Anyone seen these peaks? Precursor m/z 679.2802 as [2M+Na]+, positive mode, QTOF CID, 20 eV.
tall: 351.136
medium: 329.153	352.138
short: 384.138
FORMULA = C15H24N2O4S
